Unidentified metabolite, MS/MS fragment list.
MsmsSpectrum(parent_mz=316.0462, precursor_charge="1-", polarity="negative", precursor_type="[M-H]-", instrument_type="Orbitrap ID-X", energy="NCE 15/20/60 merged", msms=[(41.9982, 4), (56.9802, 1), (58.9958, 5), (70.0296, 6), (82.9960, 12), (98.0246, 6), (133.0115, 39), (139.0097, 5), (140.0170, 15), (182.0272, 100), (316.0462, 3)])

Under [M-H]-, neutral M equals 316.0462 + 1.0073 = 317.0535 Da.
Got 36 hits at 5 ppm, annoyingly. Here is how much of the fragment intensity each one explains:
C13H13F2NO4S +0.4 ppm, 100%
C16H15NO2S2 -3.0 ppm, 100%
C10H14F3NO5S -3.2 ppm, 100%
Tie-break: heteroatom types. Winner C16H15NO2S2 (-3.0 ppm, RDBE 10); runner-up C13H13F2NO4S needs more element kinds.
Interpreting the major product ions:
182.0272 C8H8NO2S-, loss of C8H6S
140.0170 C6H6NOS-, loss of C10H8OS
139.0097 C6H5NOS-, loss of C10H9OS
133.0115 C8H5S-, loss of C8H9NO2S
98.0246 C4H4NO2-, loss of C12H10S2
82.9960 C4H3S-, loss of C12H11NO2S
70.0296 C3H4NO-, loss of C13H10OS2
41.9982 CNO-, loss of C15H14OS2; cyanate
Substructure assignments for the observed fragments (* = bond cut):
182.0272 *C(C)(O)CNC(=O)c1ccsc1
140.0170 *CNC(=O)c1ccsc1
139.0097 *CNC(=O)c1ccsc1
133.0115 *c1cc2ccccc2s1
Match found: C16H15NO2S2 / CC(O)(CNC(=O)c1ccsc1)c1cc2ccccc2s1
